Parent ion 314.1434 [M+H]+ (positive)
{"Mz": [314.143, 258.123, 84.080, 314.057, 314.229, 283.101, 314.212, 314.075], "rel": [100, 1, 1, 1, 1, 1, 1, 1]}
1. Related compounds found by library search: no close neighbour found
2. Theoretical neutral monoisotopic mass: 313.1361
3. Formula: C16H19N5S
4. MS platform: Orbitrap ID-X
5. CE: 20% (normalized)
